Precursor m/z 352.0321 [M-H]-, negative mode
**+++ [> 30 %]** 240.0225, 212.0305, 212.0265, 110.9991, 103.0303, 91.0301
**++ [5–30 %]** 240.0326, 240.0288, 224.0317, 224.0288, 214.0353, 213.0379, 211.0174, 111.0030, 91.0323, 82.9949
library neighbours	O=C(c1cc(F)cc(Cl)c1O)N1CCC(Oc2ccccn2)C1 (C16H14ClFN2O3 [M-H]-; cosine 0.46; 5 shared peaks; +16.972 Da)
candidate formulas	C18H12ClN3OS (+1.2 ppm), C12H17Cl2N3O3S (+7.4 ppm), C12H10F3NO8 (+10.0 ppm); 126 CHNOPSFCl formulas within 10 ppm
formula	C18H12ClN3OS
fragments	240.0326 C13H7ClN3-, 224.0288 C12H6N3S-, 110.9991 C6H4Cl-, 82.9949 C4H3S-
name	4-chloro-N-[2-(thiophen-2-yl)imidazo[1,2-a]pyridin-3-yl]benzamide
smiles	O=C(Nc1c(-c2cccs2)nc2ccccn12)c1ccc(Cl)cc1
instrument	Bruker timsTOF Pro 2
collision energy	60 eV
ccs	182.8
